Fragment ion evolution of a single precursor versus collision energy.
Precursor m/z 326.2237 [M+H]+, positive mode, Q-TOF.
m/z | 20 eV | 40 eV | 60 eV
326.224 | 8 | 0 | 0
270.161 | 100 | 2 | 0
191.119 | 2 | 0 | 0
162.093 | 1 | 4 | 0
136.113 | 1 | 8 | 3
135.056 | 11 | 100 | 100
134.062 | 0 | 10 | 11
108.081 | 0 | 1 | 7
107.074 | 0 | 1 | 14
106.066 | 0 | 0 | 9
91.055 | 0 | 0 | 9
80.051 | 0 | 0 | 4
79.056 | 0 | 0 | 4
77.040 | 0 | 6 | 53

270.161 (C16H20N3O+) is most intense at low collision energy but is overtaken by 135.056 (C7H7N2O+) at high collision energy.
{"fragments": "270.161 C16H20N3O+, 135.056 C7H7N2O+, 134.062 C8H8NO+, 107.074 C7H9N+, 77.040 C6H5+", "formula": "C20H27N3O", "smiles": "CCN(C(=O)c1cc(C2CC2)n(C(C)(C)C)n1)c1ccccc1C"}
